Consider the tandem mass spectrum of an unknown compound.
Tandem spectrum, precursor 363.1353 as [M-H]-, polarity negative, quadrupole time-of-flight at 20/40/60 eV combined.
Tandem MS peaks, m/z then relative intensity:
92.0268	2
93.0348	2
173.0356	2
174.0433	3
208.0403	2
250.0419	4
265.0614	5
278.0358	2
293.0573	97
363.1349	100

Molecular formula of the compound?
C21H20N2O4
Name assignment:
4-(cyclopentyloxy)-N-(2-methyl-1,3-dioxo-2,3-dihydro-1H-isoindol-5-yl)benzamide
Please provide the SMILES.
CN1C(=O)c2ccc(NC(=O)c3ccc(OC4CCCC4)cc3)cc2C1=O
